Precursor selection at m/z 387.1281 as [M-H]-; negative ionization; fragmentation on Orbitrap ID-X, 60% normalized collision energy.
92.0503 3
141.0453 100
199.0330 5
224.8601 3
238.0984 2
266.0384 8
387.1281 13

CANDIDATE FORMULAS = C12H18F2N10OS (0.0 ppm), C18H25FO6S (-0.5 ppm), C22H20N4OS (-1.0 ppm), C16H23Cl2FN6 (+2.2 ppm); 64 CHNOPSFCl formulas within 5 ppm
FORMULA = C22H20N4OS
FRAGMENTS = 266.0384 C14H8N3OS-, 199.0330 C11H7N2S-, 141.0453 C9H5N2-
SMILES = O=C(c1csc(-c2cc3ccccc3[nH]2)n1)N1CCN(c2ccccc2)CC1
